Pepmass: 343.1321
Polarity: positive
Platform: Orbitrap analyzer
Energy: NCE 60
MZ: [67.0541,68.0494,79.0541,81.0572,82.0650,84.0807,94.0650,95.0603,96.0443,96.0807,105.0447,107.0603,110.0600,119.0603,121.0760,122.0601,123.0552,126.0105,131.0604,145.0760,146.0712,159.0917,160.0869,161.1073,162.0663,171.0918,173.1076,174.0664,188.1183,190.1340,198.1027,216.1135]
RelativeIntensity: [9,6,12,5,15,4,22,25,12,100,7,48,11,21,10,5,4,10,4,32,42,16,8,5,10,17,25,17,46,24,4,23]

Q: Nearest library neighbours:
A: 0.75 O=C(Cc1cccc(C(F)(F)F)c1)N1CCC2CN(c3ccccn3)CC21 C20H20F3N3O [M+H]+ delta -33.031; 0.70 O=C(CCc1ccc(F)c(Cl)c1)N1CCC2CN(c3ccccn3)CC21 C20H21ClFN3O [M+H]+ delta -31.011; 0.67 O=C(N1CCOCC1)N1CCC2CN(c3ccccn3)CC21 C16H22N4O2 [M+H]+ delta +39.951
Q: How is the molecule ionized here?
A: [M+H]+
Q: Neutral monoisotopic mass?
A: 342.1247
Q: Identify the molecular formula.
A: C18H19ClN4O
Q: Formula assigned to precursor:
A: C18H20ClN4O+
Q: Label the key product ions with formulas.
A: 188.1183 C11H14N3+; 107.0603 C6H7N2+; 96.0807 C6H10N+
Q: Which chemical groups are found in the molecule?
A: urea; benzene ring; pyridine; pyrrolidine; aryl chloride
Q: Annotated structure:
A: O=C(Nc1ccccc1Cl)N1CCC2CN(c3ccccn3)CC21
